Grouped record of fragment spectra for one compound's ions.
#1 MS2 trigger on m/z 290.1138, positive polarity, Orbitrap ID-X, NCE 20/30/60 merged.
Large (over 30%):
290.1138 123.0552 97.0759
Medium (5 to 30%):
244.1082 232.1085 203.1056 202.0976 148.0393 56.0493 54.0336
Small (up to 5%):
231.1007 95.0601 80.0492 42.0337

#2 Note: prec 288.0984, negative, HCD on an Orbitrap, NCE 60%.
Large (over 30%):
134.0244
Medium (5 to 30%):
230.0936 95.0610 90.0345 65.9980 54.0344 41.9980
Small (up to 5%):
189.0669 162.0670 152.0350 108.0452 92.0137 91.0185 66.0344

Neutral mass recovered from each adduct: 289.1065 from 290.1138 as [M+H]+; 289.1057 from 288.0984 as [M-H]-.
1. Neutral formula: C14H15N3O4
2. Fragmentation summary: from the [M-H]- precursor, 230.0936 C12H12N3O2-; 134.0244 C7H4NO2-; 95.0610 C5H7N2-; 90.0345 C6H4N-; 41.9980 CNO-
3. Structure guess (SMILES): Cc1cc(C(=O)Nc2cccc(OCC(=O)O)c2)n(C)n1
